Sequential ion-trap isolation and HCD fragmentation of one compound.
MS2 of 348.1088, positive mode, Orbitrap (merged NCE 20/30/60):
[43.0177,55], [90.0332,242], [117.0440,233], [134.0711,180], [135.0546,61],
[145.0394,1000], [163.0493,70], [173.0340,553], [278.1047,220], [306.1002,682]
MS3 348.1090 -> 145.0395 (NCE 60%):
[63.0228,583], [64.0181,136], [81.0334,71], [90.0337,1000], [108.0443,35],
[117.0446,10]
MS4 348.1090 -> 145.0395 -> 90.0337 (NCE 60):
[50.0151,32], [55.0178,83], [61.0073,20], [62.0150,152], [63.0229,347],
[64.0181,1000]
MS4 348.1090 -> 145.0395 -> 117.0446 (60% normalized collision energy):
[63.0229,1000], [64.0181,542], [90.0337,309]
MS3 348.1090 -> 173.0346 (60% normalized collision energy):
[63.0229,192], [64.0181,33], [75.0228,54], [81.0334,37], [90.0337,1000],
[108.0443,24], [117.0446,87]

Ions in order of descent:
C18H14N5O3+ -(C10H9N3O2)-> C8H5N2O+ -(C2HNO)-> C6H4N+
C18H14N5O3+ -(C10H9N3O2)-> C8H5N2O+ -(CO)-> C7H5N2+
C18H14N5O3+ -(C9H9N3O)-> C9H5N2O2+
What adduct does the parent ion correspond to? [M+H]+
Elemental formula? C18H13N5O3
Candidate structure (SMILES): Cc1nc(-c2cccc(NC(=O)c3ccc(-c4ncon4)cc3)c2)no1
